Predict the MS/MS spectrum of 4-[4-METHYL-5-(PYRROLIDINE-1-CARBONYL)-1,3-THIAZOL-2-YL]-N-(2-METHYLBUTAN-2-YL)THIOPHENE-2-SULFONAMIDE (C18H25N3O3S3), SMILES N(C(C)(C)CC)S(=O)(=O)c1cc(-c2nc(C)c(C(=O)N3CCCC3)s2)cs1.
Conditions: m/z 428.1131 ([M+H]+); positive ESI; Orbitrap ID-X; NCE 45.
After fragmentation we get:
1) moz:358.0348 relInt:100
2) moz:286.9618 relInt:82
3) moz:98.0601 relInt:25
4) moz:55.0542 relInt:11
5) moz:357.0399 relInt:9
6) moz:258.9662 relInt:9
7) moz:72.0807 relInt:7
